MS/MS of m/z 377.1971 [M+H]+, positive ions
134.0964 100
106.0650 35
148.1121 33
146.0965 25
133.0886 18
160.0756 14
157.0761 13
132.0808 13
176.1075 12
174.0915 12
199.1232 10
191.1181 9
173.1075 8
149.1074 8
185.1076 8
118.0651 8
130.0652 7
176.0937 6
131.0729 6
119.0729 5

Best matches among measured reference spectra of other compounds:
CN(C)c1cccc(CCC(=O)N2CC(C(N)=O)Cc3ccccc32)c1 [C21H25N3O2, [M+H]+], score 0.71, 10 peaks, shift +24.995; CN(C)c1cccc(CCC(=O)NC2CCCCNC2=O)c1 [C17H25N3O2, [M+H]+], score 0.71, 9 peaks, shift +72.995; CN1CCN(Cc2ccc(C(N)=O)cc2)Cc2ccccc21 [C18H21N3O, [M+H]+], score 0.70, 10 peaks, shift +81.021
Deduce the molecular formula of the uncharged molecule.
C22H24N4O2
What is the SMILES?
CN(C)c1cccc(CCc2nc(C3CC(=O)N(c4ccccc4)C3)no2)c1
Instrument:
Orbitrap ID-X
Which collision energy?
60% (normalized)
